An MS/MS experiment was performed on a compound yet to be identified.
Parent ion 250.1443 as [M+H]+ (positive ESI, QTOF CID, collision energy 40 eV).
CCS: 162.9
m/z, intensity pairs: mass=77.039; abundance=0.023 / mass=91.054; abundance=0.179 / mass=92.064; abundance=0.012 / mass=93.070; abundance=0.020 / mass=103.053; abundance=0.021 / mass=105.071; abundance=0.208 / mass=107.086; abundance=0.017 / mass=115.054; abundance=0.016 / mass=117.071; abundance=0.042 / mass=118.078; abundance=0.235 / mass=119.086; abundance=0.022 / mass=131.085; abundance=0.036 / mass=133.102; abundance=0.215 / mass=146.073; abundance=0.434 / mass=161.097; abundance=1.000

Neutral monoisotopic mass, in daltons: 249.1365
Elemental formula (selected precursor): C14H20NO3+
Peak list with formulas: 161.097 C11H13O+; 146.073 C10H10O+; 133.102 C10H13+; 131.085 C10H11+; 118.078 C9H10+; 117.071 C9H9+
Diagnostic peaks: 77.039 = phenyl
Molecular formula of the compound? C14H19NO3
Compute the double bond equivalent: 6
Elucidated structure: CC(NC(=O)c1ccc(C(C)(C)C)cc1)C(=O)O
